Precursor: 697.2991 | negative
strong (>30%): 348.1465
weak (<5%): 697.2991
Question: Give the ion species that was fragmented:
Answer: [2M-H]-
Question: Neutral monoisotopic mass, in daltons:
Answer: 349.1539
Question: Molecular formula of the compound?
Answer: C19H19N5O2
Question: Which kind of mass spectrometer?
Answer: Bruker timsTOF Pro 2
Question: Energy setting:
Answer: 20 eV
Question: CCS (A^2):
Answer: 268.6
